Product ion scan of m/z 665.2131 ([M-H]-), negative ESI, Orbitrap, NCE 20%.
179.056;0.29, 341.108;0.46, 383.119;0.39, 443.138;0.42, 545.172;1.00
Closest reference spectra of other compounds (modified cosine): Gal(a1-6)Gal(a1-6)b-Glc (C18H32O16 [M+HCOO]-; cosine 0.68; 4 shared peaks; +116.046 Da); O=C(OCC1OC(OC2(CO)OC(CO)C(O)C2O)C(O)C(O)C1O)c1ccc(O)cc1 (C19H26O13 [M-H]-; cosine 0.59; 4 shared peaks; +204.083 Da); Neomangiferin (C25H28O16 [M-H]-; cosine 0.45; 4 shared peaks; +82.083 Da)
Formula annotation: C24H42O21
Which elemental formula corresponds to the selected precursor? C24H41O21-
Major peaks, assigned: 545.172 C20H33O17-; 443.138 C16H27O14-; 383.119 C14H23O12-; 341.108 C12H21O11-; 179.056 C6H11O6-
Which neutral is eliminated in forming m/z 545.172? C4H8O4
Which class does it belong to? Carbohydrates and carbohydrate conjugates
Biosynthesis-based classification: Carbohydrates; Saccharides; Polysaccharides
Structure, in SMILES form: OCC1OC(OCC2OC(OCC3OC(OCC4OC(O)C(O)C(O)C4O)C(O)C(O)C3O)C(O)C(O)C2O)C(O)C(O)C1O
What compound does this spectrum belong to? Isomaltotetraose
